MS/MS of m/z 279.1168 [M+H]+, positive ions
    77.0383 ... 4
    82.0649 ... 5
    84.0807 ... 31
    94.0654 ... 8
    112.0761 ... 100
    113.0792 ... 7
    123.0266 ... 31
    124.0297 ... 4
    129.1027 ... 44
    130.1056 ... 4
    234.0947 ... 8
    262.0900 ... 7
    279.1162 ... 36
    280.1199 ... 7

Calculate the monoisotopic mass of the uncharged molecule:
278.1089
MolecularFormula:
C14H18N2O2S
Translate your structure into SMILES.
NC(=O)C1CCN(C(=O)CSc2ccccc2)CC1
Instrument:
Bruker timsTOF Pro 2
CE:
stepped 20/40/60 eV
Collision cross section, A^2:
162.0
